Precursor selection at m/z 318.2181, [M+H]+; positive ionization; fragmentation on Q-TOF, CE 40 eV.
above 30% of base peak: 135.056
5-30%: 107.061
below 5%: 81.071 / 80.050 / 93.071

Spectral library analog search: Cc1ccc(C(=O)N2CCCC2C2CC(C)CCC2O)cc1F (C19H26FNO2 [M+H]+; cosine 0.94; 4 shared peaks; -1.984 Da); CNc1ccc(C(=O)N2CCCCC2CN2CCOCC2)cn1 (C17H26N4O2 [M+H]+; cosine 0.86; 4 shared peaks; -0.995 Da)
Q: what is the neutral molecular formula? C18H27N3O2
Which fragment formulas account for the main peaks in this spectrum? 135.056 C7H7N2O+; 107.061 C6H7N2+
Top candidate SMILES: C1(C2CCCCC2(C)O)CCCN1C(=O)CCc1ccncn1
